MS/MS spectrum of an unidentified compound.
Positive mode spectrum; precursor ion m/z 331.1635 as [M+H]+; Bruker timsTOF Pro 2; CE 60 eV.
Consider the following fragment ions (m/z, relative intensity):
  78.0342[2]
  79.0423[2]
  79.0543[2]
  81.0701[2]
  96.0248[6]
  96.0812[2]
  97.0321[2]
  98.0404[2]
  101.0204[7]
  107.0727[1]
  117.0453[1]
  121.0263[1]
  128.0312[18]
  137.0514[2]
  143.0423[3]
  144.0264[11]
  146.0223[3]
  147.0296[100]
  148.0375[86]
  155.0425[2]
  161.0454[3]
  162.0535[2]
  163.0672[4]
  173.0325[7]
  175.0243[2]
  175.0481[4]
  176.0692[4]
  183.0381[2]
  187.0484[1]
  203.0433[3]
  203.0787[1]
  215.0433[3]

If [M+H]+ is correct, the neutral compound is 331.1635 - 1.0073 = 330.1562 Da.
10 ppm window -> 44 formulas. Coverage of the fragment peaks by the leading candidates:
C11H27FN4O2S2 +0.8 ppm, 86%
C16H21F3N2O2 +2.2 ppm, 100%
C14H18N8O2 +2.9 ppm, 96%
C14H26N4OS2 +4.3 ppm, 89%
Record: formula C16H21F3N2O2; mass accuracy +2.2 ppm; RDBE 6; chosen by fragment support.
What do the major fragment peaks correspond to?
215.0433 C9H6F3N2O+, loss of C7H16O
203.0433 C8H6F3N2O+, loss of C8H16O
175.0481 C7H6F3N2+, loss of C9H16O2
173.0325 C7H4F3N2+, loss of C9H18O2
148.0375 C6H5F3N+, loss of C10H17NO2
147.0296 C6H4F3N+, loss of C10H18NO2
128.0312 C6H4F2N+, loss of C10H18FNO2
Confirmed: CC(O)(CNC(=O)c1ccncc1C(F)(F)F)C1CCCCC1 (C16H21F3N2O2).
